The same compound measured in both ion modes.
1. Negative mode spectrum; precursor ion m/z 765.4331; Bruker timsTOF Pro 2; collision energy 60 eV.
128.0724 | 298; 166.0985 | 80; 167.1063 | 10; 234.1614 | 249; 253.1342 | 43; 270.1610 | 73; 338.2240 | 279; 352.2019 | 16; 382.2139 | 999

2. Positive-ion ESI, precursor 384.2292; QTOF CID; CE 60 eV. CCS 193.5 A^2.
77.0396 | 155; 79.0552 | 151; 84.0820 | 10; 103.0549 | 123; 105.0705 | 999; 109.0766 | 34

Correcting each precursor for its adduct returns 383.2202 from 765.4331 as [2M-H]-; 383.2219 from 384.2292 as [M+H]+.
Question: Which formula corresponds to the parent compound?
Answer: C22H29N3O3
Question: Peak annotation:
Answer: from the [M+H]+ precursor, 109.0766 C6H9N2+, 105.0705 C8H9+, 103.0549 C8H7+, 79.0552 C6H7+, 77.0396 C6H5+
Question: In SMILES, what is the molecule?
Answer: Cc1ccc(Cn2nc(C)c(CCC(=O)N3CCC(C)(C(=O)O)C3)c2C)cc1
